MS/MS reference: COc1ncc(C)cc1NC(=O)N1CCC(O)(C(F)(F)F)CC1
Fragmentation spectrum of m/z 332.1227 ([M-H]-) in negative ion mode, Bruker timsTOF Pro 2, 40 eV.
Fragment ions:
122.0489 (100)
137.0726 (34)
68.9965 (17)
192.0779 (2)
